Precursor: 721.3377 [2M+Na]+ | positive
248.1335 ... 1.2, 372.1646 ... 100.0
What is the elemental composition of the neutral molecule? C16H23N5O4
Label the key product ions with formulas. 372.1646 C16H23N5NaO4+
Deduced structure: c1(C(C)C)noc(C(NC(=O)Nc2nocc2C)C2CCOCC2)n1
MS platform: Bruker timsTOF Pro 2
Collision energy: 20 eV
Collision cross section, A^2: 269.5
